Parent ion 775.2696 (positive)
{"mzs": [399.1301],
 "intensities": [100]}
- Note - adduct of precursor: [2M+Na]+
- Neutral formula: C20H19F3N2O2
- MS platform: Bruker timsTOF Pro 2
- Collision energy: 20/40/60 eV combined
- CCS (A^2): 269.1
